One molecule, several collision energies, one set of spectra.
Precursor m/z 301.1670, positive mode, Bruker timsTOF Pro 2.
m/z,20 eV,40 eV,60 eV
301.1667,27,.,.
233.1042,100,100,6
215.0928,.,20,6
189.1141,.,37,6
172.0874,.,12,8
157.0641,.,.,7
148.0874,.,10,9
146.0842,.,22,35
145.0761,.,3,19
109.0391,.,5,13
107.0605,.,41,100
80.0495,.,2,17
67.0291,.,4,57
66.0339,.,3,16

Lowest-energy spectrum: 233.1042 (C11H13N4O2+) on top. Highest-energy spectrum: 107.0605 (C6H7N2+) on top.
adduct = [M+H]+
fragments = 233.1042 C11H13N4O2+, 215.0928 C11H11N4O+, 189.1141 C10H13N4+, 172.0874 C10H10N3+, 146.0842 C9H10N2+, 145.0761 C9H9N2+, 109.0391 C5H5N2O+, 107.0605 C6H7N2+
formula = C16H20N4O2
smiles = Cc1cc(C)nc(-n2cc(C(=O)OC3CCCC3)c(C)n2)n1
